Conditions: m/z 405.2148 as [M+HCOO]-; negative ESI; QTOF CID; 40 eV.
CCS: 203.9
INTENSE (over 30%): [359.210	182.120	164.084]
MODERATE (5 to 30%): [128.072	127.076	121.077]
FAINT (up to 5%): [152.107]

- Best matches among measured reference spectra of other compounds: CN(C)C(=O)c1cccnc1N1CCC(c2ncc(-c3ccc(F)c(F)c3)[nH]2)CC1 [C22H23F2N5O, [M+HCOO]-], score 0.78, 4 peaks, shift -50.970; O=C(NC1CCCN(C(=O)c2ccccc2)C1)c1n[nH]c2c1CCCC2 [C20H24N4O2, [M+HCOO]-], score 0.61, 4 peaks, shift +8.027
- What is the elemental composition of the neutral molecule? C19H28N4O3
- What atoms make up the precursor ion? C20H29N4O5-
- Parent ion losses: CH2O2 (formic acid from the adduct) to 359.210
- Identify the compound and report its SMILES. CC1C(NC(=O)C2CCOCC2)CCN1C(=O)c1cc(C2CC2)nn1C
